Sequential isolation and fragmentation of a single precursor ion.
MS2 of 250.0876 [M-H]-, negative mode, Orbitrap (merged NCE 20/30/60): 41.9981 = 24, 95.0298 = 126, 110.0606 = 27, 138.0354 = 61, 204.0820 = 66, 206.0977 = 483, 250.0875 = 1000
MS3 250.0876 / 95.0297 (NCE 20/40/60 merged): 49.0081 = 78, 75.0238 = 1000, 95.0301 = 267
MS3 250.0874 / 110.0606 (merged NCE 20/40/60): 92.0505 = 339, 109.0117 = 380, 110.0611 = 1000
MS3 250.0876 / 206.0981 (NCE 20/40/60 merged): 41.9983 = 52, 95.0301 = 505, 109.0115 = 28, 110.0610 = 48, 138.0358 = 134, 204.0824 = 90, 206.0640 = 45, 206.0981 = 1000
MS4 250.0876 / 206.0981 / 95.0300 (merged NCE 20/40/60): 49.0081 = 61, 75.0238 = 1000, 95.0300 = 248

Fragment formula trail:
C13H13FNO3-, minus C7H9NO3 gives C6H4F-
C13H13FNO3-, minus C7H5FO2 gives C6H8NO-
C13H13FNO3-, minus CO2 gives C12H13FNO-, minus C6H9NO gives C6H4F-
1. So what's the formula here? C13H14FNO3
2. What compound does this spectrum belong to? 1-(4-fluorobenzoyl)piperidine-4-carboxylic acid
3. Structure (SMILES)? O=C(O)C1CCN(C(=O)c2ccc(F)cc2)CC1
